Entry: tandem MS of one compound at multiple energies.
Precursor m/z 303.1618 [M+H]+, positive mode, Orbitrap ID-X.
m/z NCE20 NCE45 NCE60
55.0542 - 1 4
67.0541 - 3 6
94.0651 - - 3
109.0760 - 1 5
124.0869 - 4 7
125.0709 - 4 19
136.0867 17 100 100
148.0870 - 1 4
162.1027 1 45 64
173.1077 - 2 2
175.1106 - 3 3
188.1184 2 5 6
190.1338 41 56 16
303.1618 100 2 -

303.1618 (C16H20FN4O+) rules the low-energy spectrum, and 136.0867 (C7H10N3+) rules the high-energy one.
- Write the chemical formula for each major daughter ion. 190.1338 C11H16N3+; 162.1027 C9H12N3+; 136.0867 C7H10N3+
- Neutral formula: C16H19FN4O
- Record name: 2-(3-{[(5-fluoropyridin-2-yl)oxy]methyl}pyrrolidin-1-yl)-4,6-dimethylpyrimidine
- Report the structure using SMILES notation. Cc1cc(C)nc(N2CCC(COc3ccc(F)cn3)C2)n1
